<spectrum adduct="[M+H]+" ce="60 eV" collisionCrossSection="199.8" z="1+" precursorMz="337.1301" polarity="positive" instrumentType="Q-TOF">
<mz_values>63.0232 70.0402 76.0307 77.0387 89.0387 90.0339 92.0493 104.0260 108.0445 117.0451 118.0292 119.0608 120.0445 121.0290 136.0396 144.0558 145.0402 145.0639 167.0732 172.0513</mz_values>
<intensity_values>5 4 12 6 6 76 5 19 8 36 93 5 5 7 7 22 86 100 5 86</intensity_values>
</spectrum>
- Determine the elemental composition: C18H16N4O3
- What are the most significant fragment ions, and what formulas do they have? 172.0513 C9H6N3O+, 144.0558 C8H6N3+, 136.0396 C7H6NO2+, 121.0290 C7H5O2+, 118.0292 C7H4NO+, 108.0445 C6H6NO+, 90.0339 C6H4N+, 76.0307 C6H4+
- Which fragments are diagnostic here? 77.0387 = phenyl
- DBE: 13
- Functional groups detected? ester, amide, benzene ring
- Name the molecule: ethyl 4-[4-(1H-1,2,4-triazol-1-yl)benzamido]benzoate
- In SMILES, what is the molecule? CCOC(=O)c1ccc(NC(=O)c2ccc(-n3cncn3)cc2)cc1
